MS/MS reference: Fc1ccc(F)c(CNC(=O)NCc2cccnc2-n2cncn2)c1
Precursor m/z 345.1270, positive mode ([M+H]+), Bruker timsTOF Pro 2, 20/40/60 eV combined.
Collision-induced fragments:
78.0347:4 104.0497:6 105.0456:14 127.0358:16 132.0560:32 144.0625:4 159.0672:100 176.0936:18 202.0730:57 345.1286:2
CCS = 169.9
